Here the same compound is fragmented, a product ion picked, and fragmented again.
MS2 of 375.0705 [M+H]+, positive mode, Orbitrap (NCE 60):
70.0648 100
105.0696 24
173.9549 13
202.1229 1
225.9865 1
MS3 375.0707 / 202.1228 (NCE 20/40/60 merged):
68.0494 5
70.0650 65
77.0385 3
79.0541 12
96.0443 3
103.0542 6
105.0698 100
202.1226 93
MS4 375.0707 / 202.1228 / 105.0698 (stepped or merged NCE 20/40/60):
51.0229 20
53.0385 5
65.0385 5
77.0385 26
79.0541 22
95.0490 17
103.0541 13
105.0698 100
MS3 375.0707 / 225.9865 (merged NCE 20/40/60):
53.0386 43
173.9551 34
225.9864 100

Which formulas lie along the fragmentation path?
C18H20BrN2O2+, minus C5H4BrNO gives C13H16NO+, minus C5H7NO gives C8H9+
C18H20BrN2O2+, minus C9H11NO gives C9H9BrNO+
Formula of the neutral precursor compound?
C18H19BrN2O2
Proposed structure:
Cc1cccc(CC(=O)N2CCC(Oc3ncccc3Br)C2)c1
